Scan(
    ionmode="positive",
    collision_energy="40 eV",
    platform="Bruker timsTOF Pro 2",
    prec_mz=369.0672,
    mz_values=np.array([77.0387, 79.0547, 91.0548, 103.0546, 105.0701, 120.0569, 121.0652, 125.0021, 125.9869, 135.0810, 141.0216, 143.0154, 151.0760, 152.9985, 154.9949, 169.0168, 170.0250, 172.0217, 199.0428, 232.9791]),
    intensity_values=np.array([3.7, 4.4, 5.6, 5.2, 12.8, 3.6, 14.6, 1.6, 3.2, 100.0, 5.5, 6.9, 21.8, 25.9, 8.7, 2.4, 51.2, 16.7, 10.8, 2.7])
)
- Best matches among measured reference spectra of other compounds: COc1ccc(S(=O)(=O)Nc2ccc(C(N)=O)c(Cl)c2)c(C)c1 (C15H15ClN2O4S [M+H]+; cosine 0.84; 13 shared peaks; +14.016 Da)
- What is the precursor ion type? [M+H]+
- Formula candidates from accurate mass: C16H17ClN2O4S (+0.5 ppm), C16H15Cl2FN4O (-2.1 ppm), C9H14ClF5N6S (-2.7 ppm), C13H15ClF2N2O6 (+3.4 ppm), C14H18F2O5S2 (+9.6 ppm); 172 CHNOPSFCl formulas within 10 ppm
- Identify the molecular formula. C16H17ClN2O4S
- MS2 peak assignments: 135.0810 C9H11O+; 121.0652 C8H9O+; 105.0701 C8H9+
- RDB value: 9
- Tentative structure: COc1cc(C)c(S(=O)(=O)Nc2ccc(C(N)=O)c(Cl)c2)cc1C
